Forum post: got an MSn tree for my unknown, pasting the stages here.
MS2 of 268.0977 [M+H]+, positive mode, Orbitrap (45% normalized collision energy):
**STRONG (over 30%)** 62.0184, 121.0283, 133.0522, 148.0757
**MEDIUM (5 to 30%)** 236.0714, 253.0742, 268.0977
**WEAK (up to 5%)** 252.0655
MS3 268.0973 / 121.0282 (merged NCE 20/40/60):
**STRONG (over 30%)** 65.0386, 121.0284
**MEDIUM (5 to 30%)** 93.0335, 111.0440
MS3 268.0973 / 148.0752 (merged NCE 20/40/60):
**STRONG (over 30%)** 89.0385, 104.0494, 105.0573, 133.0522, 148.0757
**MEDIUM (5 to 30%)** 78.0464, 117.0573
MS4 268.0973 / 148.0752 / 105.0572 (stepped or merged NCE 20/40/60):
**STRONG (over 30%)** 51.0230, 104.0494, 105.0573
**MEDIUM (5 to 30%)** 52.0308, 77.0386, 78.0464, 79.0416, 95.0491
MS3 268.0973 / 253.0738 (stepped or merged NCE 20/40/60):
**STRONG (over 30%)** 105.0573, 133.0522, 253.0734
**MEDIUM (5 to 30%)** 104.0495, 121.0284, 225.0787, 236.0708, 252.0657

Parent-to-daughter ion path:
C16H14NO3+, minus CH3 gives C15H11NO3+
1. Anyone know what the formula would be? C16H13NO3
2. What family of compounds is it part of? Flavonoids / O-methylated flavonoids
3. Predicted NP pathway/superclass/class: Shikimates and Phenylpropanoids > Flavonoids > Flavones
4. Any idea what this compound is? 2-(2-amino-3-methoxyphenyl)-4H-1-benzopyran-4-one
5. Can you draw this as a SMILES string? c1ccc(OC)c(N)c1-c1cc(=O)c2ccccc2o1
6. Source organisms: Pestalotiopsis neglecta
